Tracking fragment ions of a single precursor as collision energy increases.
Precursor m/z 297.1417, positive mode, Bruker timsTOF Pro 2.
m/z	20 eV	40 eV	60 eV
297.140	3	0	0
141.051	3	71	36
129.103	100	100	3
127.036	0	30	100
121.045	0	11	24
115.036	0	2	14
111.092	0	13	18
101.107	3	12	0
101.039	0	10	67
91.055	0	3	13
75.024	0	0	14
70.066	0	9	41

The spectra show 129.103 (C6H13N2O+) as the strongest signal at low energy, with 127.036 (C7H5F2+) taking its place at high energy.
Selected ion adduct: [M+H]+. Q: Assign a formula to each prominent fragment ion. 141.051 C8H7F2+, 129.103 C6H13N2O+, 127.036 C7H5F2+, 121.045 C8H6F+, 115.036 C6H5F2+, 111.092 C6H11N2+, 101.107 C5H13N2+, 101.039 C8H5+. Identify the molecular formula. C15H18F2N2O2. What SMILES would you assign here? CN1CCC(N(C)C(=O)CCc2ccc(F)c(F)c2)C1=O.
